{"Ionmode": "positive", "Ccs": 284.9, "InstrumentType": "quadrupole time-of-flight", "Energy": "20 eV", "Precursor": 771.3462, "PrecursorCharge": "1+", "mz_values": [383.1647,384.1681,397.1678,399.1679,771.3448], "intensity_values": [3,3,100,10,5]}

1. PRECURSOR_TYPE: [2M+Na]+
2. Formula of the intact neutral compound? C19H26N4O2S
